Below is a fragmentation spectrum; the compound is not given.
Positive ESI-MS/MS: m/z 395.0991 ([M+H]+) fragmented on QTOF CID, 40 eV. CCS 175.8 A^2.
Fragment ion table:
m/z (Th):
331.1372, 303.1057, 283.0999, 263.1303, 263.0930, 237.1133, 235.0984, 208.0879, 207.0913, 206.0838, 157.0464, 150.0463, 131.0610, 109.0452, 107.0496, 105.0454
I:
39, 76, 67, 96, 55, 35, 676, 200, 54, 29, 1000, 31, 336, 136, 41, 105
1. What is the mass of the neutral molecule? 394.0911
2. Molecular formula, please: C17H16F2N4O3S
3. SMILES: c1(CS(=O)(=O)c2nnc(-c3ccccn3)n2CC)cccc(OC(F)F)c1
